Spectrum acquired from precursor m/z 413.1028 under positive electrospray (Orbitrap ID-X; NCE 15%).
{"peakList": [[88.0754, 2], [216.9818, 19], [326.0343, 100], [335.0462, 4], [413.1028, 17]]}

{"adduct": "[M+H]+", "formula": "C19H22Cl2N2O4", "smiles": "CCOc1c(Cl)cc(C(=O)NCC(c2ccco2)N2CCOCC2)cc1Cl"}
